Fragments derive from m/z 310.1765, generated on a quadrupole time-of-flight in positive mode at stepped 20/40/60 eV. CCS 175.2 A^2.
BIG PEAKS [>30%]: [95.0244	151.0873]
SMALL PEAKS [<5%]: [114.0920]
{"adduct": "[M+H]+", "formula": "C15H23N3O4", "precursor_ion": "C15H24N3O4+", "fragments": "151.0873 C8H11N2O+, 95.0244 C4H3N2O+", "smiles": "n1cc(C(=O)N(CC(=O)O)C2CCOCC2)cn1C(C)(C)C"}
